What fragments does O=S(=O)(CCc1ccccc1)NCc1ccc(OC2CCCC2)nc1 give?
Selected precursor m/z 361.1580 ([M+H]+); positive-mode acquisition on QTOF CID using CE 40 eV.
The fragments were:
Abundant (over 30%): 108.045 293.096
Less abundant (5 to 30%): 95.037 96.045 105.071 123.056 124.064 125.071
CCS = 191.2
